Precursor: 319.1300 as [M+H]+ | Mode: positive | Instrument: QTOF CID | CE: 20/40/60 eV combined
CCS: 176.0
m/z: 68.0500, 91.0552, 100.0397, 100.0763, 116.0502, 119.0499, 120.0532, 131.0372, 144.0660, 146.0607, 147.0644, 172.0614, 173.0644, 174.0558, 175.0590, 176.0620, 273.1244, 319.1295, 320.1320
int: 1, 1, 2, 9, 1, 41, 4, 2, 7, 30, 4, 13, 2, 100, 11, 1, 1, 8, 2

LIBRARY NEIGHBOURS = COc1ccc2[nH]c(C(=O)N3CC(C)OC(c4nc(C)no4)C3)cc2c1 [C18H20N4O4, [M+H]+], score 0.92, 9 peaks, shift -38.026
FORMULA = C16H18N2O5
SMILES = COc1ccc2[nH]c(C(=O)N3CCC(OC)(C(=O)O)C3)cc2c1
